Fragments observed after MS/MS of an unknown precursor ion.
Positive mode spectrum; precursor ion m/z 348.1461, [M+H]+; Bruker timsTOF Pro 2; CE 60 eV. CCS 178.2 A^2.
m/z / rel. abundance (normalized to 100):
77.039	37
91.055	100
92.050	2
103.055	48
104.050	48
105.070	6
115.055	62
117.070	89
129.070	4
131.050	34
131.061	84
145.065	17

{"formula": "C19H17N5O2", "smiles": "CC1(c2ccccc2)CC(=O)N(Cc2nnnn2-c2ccccc2)C1=O", "name": "3-methyl-3-phenyl-1-[(1-phenyl-1H-1,2,3,4-tetrazol-5-yl)methyl]pyrrolidine-2,5-dione"}
